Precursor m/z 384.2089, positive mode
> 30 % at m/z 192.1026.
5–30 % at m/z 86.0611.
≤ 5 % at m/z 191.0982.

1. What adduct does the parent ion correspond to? [M+H]+
2. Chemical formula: C22H26FN3O2
3. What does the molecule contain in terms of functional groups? amide; aniline nitrogen; benzene ring; aryl fluoride
4. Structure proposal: CCNC(=O)COc1ccc(CN2CCN(C3CC3)c3ccc(F)cc32)cc1
5. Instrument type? Bruker timsTOF Pro 2
6. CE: stepped 20/40/60 eV
7. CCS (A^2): 275.8
